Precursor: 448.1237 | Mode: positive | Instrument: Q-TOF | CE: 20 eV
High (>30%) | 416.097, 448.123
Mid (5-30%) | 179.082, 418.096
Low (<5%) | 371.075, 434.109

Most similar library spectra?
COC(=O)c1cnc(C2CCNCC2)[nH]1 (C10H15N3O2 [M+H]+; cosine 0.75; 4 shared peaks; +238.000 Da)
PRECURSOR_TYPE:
[M+H]+
What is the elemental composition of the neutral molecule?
C21H26BrN3O3
Which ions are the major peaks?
434.109 C20H25BrN3O3+; 416.097 C20H23BrN3O2+; 179.082 C9H11N2O2+
Which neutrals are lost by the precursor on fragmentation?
CH4O (methanol) to 416.097
What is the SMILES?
COC(=O)c1cc2n(n1)CCCC2NC(=O)C(C)(C)Cc1ccc(Br)c(C)c1
